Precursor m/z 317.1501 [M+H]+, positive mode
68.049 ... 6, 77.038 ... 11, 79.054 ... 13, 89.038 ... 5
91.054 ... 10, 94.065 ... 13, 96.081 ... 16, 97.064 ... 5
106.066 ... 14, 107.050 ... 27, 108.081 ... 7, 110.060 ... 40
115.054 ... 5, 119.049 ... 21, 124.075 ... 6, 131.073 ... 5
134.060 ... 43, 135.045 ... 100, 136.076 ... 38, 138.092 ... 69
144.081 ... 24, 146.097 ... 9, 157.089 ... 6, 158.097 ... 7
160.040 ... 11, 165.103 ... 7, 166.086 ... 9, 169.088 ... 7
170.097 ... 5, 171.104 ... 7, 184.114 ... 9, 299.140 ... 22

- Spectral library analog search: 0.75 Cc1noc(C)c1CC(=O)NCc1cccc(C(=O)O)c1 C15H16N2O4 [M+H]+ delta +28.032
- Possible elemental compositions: C17H20N2O4 (+1.6 ppm), C14H27ClF2OS (-3.5 ppm), C11H21N6O3P (+4.9 ppm); 46 CHNOPSFCl formulas within 10 ppm
- Give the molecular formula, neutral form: C17H20N2O4
- Ring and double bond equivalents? 9
- Tentative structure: Cc1noc(C)c1CC(C)C(=O)NCc1cccc(C(=O)O)c1
- Instrument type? Bruker timsTOF Pro 2
- CE: 40 eV
- Collision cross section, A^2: 165.4
